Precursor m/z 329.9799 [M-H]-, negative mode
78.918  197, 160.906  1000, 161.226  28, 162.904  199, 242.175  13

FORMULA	C12H14BrNO3S
FRAGMENTS	160.906 C4H2BrS-; 78.918 Br-
DIAGNOSTIC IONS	78.918 = bromide
GROUPS	carboxylic acid, amide, thiophene, aryl bromide
SMILES	CC(CN(C(=O)c1sccc1Br)C1CC1)C(=O)O
INSTRUMENT	Bruker timsTOF Pro 2
COLLISION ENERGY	40 eV
CCS	186.9
